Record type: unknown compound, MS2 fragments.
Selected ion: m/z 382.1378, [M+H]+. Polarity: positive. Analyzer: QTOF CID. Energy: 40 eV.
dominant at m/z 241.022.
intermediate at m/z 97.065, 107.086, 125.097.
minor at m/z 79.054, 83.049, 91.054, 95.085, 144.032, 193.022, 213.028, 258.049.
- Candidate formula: C18H18F3N3O3
- What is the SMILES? C(=O)(NC1C2CCOC2C1(C)C)c1ccc(-c2noc(C(F)(F)F)n2)cc1
- Name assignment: N-{7,7-dimethyl-2-oxabicyclo[3.2.0]heptan-6-yl}-4-[5-(trifluoromethyl)-1,2,4-oxadiazol-3-yl]benzamide
